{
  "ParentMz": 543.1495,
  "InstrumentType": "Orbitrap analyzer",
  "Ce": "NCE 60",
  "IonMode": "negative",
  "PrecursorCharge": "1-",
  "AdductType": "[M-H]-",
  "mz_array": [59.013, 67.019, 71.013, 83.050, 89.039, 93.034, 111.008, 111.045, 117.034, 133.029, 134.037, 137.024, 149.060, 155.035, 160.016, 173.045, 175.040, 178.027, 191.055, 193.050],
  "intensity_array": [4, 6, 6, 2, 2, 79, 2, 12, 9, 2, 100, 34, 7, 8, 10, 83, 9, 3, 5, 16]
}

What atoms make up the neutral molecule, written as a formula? C27H28O12. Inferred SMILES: COc1cc(C=CC(=O)OC2CC(O)(C(=O)O)CC(O)C2OC(=O)C=Cc2ccc(O)c(OC)c2)ccc1O. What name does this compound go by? 4,5-Diferuloylquinic acid.
